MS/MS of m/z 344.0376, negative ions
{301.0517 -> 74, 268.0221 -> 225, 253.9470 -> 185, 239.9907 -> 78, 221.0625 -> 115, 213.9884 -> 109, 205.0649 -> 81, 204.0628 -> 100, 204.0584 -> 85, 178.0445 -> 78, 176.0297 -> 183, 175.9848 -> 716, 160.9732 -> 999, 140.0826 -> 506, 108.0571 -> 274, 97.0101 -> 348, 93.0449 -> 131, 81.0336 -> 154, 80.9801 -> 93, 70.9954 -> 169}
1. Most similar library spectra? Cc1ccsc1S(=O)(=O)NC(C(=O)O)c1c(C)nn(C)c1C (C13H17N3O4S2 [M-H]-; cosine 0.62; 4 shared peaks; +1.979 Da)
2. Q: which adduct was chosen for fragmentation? [M-H]-
3. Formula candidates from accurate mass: C12H15N3O5S2 (-1.3 ppm), C8H15ClF3NO8 (+3.0 ppm), C10H10Cl2FN9 (+8.3 ppm); 109 CHNOPSFCl formulas within 10 ppm
4. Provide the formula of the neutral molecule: C12H15N3O5S2
5. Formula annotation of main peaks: 175.9848 C5H6NO2S2-; 160.9732 C5H5O2S2-; 140.0826 C6H10N3O-
6. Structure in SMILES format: c1(C)cc(S(=O)(=O)Nc2ccn(CCOC)n2)sc1C(=O)O
7. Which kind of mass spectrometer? Bruker timsTOF Pro 2
8. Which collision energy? 40 eV
9. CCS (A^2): 250.9
